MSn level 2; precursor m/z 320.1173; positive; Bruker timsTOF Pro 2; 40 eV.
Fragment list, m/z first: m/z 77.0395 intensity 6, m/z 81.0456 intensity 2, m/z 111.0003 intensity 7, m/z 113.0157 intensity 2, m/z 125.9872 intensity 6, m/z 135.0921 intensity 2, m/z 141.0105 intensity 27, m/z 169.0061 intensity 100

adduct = [M+H]+
formula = C16H18ClN3O2
smiles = COc1cc(C(=O)N2CCCCC2c2cn[nH]c2)ccc1Cl
